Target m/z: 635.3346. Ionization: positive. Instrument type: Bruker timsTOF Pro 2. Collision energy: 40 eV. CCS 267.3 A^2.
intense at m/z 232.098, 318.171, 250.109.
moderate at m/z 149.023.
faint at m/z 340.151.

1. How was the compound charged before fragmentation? [2M+H]+
2. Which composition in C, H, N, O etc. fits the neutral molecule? C18H23NO4
3. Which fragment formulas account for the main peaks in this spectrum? 318.171 C18H24NO4+; 250.109 C13H16NO4+; 232.098 C13H14NO3+; 149.023 C8H5O3+
4. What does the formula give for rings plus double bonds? 8
5. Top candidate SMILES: O=C(O)c1cccc(C(=O)N2CCC(OC3CCCC3)CC2)c1
6. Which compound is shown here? 3-[4-(cyclopentyloxy)piperidine-1-carbonyl]benzoic acid
